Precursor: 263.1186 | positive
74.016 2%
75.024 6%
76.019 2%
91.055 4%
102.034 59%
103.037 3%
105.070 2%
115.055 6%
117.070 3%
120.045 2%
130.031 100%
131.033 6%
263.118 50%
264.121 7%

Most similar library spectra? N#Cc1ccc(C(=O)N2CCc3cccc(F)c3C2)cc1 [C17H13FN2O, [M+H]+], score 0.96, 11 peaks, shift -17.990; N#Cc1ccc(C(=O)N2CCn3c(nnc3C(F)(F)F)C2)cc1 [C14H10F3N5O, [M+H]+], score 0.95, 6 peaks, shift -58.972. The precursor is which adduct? [M+H]+. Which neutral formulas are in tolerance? C17H14N2O (+2.7 ppm), C9H15F5N2O (+3.3 ppm), C9H18F4N2S (-5.2 ppm); 18 CHNOPSFCl formulas within 10 ppm. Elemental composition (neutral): C17H14N2O. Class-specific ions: 91.055 = benzyl/tropylium. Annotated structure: N#Cc1ccc(C(=O)N2CCc3ccccc3C2)cc1. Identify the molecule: 4-(1,2,3,4-tetrahydroisoquinoline-2-carbonyl)benzonitrile. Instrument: Bruker timsTOF Pro 2. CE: stepped 20/40/60 eV.
